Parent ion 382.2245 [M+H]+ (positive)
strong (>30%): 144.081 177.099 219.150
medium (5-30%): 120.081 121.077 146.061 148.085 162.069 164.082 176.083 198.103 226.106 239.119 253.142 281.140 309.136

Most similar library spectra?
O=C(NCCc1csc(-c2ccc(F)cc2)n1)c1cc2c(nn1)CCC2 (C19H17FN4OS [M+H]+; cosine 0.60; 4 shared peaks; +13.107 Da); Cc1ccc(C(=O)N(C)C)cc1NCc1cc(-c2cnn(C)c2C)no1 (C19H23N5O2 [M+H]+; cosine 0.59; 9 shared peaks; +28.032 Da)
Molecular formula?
C21H27N5O2
Which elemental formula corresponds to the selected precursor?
C21H28N5O2+
SMILES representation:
Cc1ccc(NCc2cc(-c3cnn(C)c3C)no2)cc1C(=O)N(C)C(C)C
Compound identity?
5-({[3-(1,5-dimethyl-1H-pyrazol-4-yl)-1,2-oxazol-5-yl]methyl}amino)-N,2-dimethyl-N-(propan-2-yl)benzamide
Instrument:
Bruker timsTOF Pro 2
Which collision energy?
40 eV
Collision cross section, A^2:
191.9
